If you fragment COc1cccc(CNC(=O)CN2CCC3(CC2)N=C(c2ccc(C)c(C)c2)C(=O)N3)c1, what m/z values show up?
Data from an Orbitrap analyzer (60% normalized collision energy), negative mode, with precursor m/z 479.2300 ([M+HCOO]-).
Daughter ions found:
41.9980,0.33
44.9977,0.56
68.0500,0.14
122.0606,0.16
130.0656,0.12
148.0398,0.35
164.0709,0.14
178.0868,0.11
193.0975,1.00
199.0869,0.12
205.0975,0.34
212.0948,0.32
213.1026,0.75
219.1131,0.23
227.1183,0.28
240.1135,0.36
